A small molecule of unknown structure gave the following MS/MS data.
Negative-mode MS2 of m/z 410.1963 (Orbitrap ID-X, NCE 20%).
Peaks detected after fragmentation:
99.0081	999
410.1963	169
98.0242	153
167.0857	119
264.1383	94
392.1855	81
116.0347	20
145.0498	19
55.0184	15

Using [M-H]-, the arithmetic 410.1963 + 1.0073 gives 411.2036 Da for M.
Q: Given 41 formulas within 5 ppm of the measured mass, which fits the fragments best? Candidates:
C16H33N3O7S -0.8 ppm, 100%
C17H26FN7O4 +1.3 ppm, 100%
C14H27F2N7O5 -1.5 ppm, 100%
C24H29NO5 -2.4 ppm, 100%
Coverage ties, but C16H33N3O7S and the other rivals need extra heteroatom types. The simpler C24H29NO5 is right (-2.4 ppm; RDBE 11).
Product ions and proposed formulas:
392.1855 C24H26NO4-, loss of water (H2O)
264.1383 C18H18NO-, loss of C6H10O4
167.0857 C13H11-, loss of C11H17NO5
99.0081 C4H3O3-, loss of C20H25NO2
98.0242 C4H4NO2-, loss of C20H24O3
Which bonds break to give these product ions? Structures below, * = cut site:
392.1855 *C(=O)CCC(=O)NC(Cc1ccc(-c2ccccc2)cc1)CC(C)C(=O)OCC
167.0857 *Cc1ccc(-c2ccccc2)cc1
99.0081 *C(=O)CCC(=O)O
98.0242 *NC(=O)CCC(*)=O
What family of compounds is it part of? Benzene and substituted derivatives / Biphenyls and derivatives
Hit: Sacubitril, C24H29NO5, CCOC(=O)C(C)CC(Cc1ccc(-c2ccccc2)cc1)NC(=O)CCC(=O)O
